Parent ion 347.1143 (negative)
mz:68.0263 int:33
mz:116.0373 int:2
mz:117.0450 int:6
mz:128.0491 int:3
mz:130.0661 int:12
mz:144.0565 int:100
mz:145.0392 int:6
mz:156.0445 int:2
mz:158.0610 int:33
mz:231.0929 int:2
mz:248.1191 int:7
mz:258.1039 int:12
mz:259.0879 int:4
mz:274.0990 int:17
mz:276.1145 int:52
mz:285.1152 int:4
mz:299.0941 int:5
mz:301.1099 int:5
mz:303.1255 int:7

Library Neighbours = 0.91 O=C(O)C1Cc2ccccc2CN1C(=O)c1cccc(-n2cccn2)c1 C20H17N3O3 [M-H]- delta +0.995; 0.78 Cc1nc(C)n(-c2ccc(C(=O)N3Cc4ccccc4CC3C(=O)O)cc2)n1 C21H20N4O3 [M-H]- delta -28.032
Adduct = [M-H]-
Neutral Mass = 348.1222
Candidate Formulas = C19H16N4O3 (-1.9 ppm), C12H13FN10O2 (+2.5 ppm), C9H19F3N6O3S (+7.0 ppm), C12H24F3N2O2PS (-9.3 ppm); 93 CHNOPSFCl formulas within 10 ppm
Formula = C19H16N4O3
Rdbe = 14
Groups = carboxylic acid; amide; benzene ring
Smiles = c1ccc2c(c1)CC(C(=O)O)N(C(=O)c1cccc(-n3cncn3)c1)C2
Instrument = Bruker timsTOF Pro 2
Collision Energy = 40 eV
Ccs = 181.7
